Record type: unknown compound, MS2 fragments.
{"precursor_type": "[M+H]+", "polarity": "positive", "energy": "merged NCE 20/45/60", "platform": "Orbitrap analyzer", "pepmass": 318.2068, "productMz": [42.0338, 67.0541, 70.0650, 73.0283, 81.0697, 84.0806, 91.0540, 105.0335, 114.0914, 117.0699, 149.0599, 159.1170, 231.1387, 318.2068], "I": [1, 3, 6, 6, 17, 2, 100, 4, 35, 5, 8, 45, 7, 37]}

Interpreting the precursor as [M+H]+ gives M = 318.2068 - 1.0073, i.e. 317.1995 Da.
How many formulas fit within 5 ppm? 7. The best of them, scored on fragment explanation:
C12H27N7OS -0.8 ppm, 72%
C19H27NO3 +1.4 ppm, 100%
C13H28N5O2P +4.6 ppm, 74%
Of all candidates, C19H27NO3 explains the product ions best (+1.4 ppm, RDBE 7).
My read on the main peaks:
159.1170 C12H15+, loss of C7H13NO3
149.0599 C9H9O2+, loss of C10H19NO
114.0914 C6H12NO+, loss of C13H16O2
91.0540 C7H7+, loss of C12H21NO3
81.0697 C6H9+, loss of C13H19NO3
Pieces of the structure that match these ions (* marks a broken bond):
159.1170 *C1(c2ccccc2)CCCCC1
114.0914 *CCN1CCOCC1
81.0697 *C1(*)CCCCC1
Pretty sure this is O=C(OCCN1CCOCC1)C1(c2ccccc2)CCCCC1 - formula checks out as C19H27NO3.
Class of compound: Oxazinanes / Morpholines
